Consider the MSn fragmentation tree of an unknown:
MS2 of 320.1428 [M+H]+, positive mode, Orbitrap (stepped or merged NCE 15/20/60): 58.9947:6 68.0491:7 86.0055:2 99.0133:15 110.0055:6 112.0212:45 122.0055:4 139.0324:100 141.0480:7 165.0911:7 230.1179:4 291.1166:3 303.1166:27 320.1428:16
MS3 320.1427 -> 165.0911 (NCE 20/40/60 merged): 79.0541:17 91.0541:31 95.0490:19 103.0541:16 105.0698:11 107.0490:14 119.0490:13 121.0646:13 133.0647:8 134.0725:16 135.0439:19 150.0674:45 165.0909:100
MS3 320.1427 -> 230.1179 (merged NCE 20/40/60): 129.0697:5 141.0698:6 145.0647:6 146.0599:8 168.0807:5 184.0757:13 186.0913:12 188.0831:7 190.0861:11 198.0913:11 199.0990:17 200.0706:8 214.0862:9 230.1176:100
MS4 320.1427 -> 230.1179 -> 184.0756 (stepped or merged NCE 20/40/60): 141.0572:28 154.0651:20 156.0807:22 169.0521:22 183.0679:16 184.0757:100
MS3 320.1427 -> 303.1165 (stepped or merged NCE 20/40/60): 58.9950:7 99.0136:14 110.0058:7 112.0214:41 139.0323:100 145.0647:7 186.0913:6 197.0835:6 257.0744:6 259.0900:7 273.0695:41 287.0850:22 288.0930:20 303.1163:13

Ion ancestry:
C16H22N3O2S+ -(C6H9N3S)-> C10H13O2+
C16H22N3O2S+ -(H3N)-> C16H19N2O2S+
{"formula": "C16H21N3O2S", "smiles": "COc1ccc(CCNCc2cnc(SC)nc2)cc1OC"}
